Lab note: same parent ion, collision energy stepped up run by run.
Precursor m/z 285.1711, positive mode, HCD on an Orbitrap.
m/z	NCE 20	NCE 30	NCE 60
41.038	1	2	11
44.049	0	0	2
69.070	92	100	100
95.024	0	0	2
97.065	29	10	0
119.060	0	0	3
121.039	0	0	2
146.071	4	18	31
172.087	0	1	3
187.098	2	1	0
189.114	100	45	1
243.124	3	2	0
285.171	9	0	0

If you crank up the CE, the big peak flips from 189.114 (C10H13N4+) to 69.070 (C5H9+).
{"adduct": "[M+H]+", "formula": "C16H20N4O", "smiles": "c1ccc(C#N)nc1N1CCN(C(=O)C2CCCC2)CC1"}
